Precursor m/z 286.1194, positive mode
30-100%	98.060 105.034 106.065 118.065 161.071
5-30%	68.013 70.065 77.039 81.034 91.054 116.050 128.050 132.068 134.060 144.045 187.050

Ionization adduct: [M+H]+
Which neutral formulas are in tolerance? C15H15N3O3 (+2.7 ppm), C9H17F2N3O5 (-5.3 ppm), C9H16N7O2P (+6.4 ppm), C15H18ClF2N (+8.9 ppm), C10H13F2N7O (-10.0 ppm); 29 CHNOPSFCl formulas within 10 ppm
From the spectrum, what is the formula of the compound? C15H15N3O3
Precursor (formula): C15H16N3O3+
Deduced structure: NC(=O)C1CCC1C(=O)Nc1cc(-c2ccccc2)on1
What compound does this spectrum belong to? N1-(5-phenyl-1,2-oxazol-3-yl)cyclobutane-1,2-dicarboxamide
Instrument: Bruker timsTOF Pro 2
Collision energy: 40 eV
CCS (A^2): 165.3
